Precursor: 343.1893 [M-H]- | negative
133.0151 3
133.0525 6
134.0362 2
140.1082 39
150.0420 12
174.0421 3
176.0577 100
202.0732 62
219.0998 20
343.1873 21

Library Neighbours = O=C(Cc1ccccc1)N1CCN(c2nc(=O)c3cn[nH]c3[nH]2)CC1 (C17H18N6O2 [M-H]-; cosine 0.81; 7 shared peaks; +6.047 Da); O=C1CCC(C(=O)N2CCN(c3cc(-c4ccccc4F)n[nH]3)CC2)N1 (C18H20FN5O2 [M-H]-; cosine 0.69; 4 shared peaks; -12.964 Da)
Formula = C17H24N6O2
Smiles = O=C(CCC1CCCC1)N1CCN(c2nc(=O)c3cn[nH]c3[nH]2)CC1
Name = 6-[4-(3-cyclopentylpropanoyl)piperazin-1-yl]-1H,4H,7H-pyrazolo[3,4-d]pyrimidin-4-one
Instrument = Bruker timsTOF Pro 2
Collision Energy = 40 eV
Ccs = 196.6
